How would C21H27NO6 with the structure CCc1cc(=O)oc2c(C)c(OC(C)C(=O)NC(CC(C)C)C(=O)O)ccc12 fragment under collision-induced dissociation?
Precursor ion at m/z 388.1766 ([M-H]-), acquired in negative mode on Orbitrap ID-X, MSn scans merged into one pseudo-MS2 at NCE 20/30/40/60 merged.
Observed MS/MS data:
91.055 <2.8>
147.045 <5.6> C9H7O2-
159.045 <3.6> C10H7O2-
159.081 <5.9> C11H11O-
160.052 <10.9> C10H8O2-
175.076 <3.7> C11H11O2-
188.047 <16.0> C11H8O3-
203.070 <100.0> C12H11O3-
